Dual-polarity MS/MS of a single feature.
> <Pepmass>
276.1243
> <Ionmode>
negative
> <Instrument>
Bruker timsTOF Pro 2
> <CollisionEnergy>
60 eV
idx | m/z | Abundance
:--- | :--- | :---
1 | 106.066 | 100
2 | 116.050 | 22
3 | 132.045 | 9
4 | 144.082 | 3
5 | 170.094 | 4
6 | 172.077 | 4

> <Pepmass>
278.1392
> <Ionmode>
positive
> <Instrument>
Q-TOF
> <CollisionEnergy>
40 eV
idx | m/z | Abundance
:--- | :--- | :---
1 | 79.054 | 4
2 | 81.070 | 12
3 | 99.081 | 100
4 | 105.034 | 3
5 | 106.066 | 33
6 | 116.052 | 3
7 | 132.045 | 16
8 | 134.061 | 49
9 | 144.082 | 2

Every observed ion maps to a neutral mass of 277.1316 from 276.1243 as [M-H]-; 277.1319 from 278.1392 as [M+H]+.
Provide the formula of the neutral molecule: C15H19NO4
Assign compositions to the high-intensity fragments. from the [M+H]+ precursor, 134.061 C8H8NO+, 132.045 C8H6NO+, 106.066 C7H8N+, 99.081 C6H11O+, 81.070 C6H9+
Structure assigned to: 2-[2-(3,5-dimethyloxolane-2-amido)phenyl]acetic acid
Annotation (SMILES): CC1CC(C)C(C(=O)Nc2ccccc2CC(=O)O)O1
